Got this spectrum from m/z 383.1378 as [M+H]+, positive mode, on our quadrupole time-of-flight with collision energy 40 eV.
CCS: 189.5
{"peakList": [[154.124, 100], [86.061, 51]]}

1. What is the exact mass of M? 382.1295
2. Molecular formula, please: C18H23ClN2O5
3. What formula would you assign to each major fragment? 154.124 C9H16NO+; 86.061 C4H8NO+
4. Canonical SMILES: O=C(O)COc1ccc(NC(=O)C2COCCN2C2CCCC2)cc1Cl
5. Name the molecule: 2-[2-chloro-4-(4-cyclopentylmorpholine-3-amido)phenoxy]acetic acid
